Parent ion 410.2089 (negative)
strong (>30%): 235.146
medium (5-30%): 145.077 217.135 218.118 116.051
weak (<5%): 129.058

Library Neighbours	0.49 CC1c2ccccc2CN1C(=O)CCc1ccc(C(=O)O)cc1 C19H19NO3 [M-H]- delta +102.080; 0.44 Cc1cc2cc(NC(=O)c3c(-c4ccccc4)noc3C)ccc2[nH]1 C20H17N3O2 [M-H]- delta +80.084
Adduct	[M+HCOO]-
Formula	C22H27N3O2
Smiles	O=C(CNC(=O)C12CC3CC(CC(C3)C1)C2)NCc1cc2ccccc2[nH]1
Name	2-[(adamantan-1-yl)formamido]-N-[(1H-indol-2-yl)methyl]acetamide
Instrument	Bruker timsTOF Pro 2
Collision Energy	60 eV
Ccs	197.7
